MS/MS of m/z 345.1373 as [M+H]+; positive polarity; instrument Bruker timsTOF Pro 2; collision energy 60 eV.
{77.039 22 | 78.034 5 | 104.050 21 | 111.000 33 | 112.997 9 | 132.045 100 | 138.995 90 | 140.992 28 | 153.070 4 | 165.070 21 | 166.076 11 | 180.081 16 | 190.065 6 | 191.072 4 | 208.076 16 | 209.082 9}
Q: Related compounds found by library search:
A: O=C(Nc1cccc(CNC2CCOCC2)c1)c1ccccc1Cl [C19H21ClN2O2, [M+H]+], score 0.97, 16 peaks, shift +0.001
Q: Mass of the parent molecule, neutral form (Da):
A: 344.1292
Q: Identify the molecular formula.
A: C19H21ClN2O2
Q: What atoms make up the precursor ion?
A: C19H22ClN2O2+
Q: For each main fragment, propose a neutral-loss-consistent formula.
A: 138.995 C7H4ClO+, 132.045 C8H6NO+, 111.000 C6H4Cl+
Q: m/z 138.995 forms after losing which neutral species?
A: C12H18N2O
Q: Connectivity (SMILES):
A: O=C(Nc1cccc(CNC2CCCOC2)c1)c1ccccc1Cl
